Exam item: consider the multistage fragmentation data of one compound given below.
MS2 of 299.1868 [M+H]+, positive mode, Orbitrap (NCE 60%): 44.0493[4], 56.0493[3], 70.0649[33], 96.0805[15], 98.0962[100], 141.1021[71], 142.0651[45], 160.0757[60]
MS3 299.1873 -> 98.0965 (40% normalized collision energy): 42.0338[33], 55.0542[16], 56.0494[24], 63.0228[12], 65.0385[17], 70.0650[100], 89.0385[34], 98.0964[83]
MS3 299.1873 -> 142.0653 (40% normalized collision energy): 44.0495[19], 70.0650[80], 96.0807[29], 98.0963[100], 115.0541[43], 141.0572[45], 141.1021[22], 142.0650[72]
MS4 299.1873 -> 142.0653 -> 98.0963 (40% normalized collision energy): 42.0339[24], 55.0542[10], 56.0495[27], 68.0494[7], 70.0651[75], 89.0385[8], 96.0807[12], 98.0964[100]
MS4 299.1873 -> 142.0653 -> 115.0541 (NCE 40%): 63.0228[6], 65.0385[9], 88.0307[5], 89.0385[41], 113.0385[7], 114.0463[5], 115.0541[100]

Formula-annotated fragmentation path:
C17H23N4O+ -(C11H11N3O)-> C6H12N+
C17H23N4O+ -(C7H15N3O)-> C10H8N+ -(CHN)-> C9H7+
1. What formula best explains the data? C17H22N4O
2. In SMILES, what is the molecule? CN1CCCC1CNC(=O)NCc1cccc2cccnc12
